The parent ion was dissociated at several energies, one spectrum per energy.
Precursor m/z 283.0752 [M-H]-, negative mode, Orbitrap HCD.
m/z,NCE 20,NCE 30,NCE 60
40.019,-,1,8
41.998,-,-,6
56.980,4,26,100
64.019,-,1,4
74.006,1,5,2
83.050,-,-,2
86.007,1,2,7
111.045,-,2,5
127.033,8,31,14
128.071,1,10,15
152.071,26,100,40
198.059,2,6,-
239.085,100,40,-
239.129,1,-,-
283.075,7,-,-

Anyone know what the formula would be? C12H16N2O4S
Tentative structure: O=C(O)c1csc(CCNC(=O)C2CCCCO2)n1
